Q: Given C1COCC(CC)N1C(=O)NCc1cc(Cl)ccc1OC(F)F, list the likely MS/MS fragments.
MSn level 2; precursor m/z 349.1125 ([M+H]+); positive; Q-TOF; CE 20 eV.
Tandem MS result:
116.108; 100 C6H14NO+
142.087; 55 C7H12NO2+
349.113; 46 C15H20ClF2N2O3+
168.022; 39
329.107; 13 C15H19ClFN2O3+
88.040; 12 C3H6NO2+
72.045; 6 C3H6NO+
100.040; 5 C4H6NO2+
